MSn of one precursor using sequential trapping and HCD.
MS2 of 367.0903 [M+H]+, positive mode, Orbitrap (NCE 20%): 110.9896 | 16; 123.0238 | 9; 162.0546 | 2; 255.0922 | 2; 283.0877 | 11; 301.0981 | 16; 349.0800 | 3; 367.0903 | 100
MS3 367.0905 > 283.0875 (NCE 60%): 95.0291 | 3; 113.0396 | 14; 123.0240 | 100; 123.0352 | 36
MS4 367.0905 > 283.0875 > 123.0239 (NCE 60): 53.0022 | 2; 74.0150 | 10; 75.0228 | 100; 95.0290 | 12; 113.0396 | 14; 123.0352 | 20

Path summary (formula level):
C20H16FN2O2S+ -(C4H4S)-> C16H12FN2O2+ -(C9H8N2O)-> C7H4FO+
FORMULA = C20H15FN2O2S
SMILES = O=C(Nc1ccc2c(c1)N(C(=O)c1cccs1)CC2)c1ccc(F)cc1
